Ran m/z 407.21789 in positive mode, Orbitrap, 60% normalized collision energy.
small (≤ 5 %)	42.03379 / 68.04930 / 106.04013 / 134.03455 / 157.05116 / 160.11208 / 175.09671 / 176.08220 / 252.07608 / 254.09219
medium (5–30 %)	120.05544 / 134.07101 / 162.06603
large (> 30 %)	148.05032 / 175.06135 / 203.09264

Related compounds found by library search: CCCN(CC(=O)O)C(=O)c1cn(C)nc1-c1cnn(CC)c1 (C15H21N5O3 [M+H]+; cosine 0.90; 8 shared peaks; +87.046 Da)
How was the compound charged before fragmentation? [M+H]+
What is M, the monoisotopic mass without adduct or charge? 406.2117
Provide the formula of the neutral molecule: C22H26N6O2
Contained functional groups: amide, lactam, benzene ring, pyrazole
SMILES: CCn1cc(-c2nn(C)cc2C(=O)NC2CCCN(c3ccc(C)cc3)C2=O)cn1
